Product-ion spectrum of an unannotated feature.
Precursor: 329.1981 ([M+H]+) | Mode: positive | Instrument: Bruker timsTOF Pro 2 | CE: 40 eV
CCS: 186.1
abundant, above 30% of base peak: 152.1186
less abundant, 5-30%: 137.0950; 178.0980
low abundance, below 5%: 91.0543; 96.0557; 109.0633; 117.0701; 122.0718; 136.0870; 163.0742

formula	C18H24N4O2
smiles	CC(C)(C)c1ccc(NC(=O)NC(CO)Cc2ccccc2)nn1
